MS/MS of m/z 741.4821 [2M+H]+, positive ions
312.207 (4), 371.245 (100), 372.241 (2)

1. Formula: C21H30N4O2
2. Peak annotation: 371.245 C21H31N4O2+, 312.207 C19H26N3O+
3. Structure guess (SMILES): C12(C(=O)Nc3cnc(C(C)(C)C)nc3)CC3CC(CC(NC(C)=O)(C3)C1)C2
4. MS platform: Bruker timsTOF Pro 2
5. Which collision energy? 60 eV
6. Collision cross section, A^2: 271.2
